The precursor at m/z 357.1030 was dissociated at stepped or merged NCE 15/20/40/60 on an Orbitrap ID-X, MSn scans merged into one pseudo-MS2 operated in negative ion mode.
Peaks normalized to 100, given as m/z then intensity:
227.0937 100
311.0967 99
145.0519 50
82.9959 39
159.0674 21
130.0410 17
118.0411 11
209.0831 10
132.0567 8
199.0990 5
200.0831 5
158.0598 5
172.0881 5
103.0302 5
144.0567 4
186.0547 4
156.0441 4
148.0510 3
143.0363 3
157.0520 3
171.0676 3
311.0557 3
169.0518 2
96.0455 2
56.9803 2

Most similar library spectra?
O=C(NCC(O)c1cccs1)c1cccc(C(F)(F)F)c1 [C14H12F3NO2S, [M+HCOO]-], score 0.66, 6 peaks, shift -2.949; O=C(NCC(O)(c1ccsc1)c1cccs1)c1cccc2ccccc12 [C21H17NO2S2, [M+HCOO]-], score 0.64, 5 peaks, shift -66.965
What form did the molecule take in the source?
[M+HCOO]-
So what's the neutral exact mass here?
312.1045
What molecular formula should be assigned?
C16H16N4OS
Composition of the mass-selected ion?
C17H17N4O3S-
Name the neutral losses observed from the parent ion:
CH2O2 (formic acid from the adduct) to 311.0967
Rings/DBs:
11
Please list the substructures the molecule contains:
alcohol, pyridine, thiophene, pyrimidine
Resolved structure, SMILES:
s1cccc1C(O)(CNc1ncnc2ncccc12)C1CC1
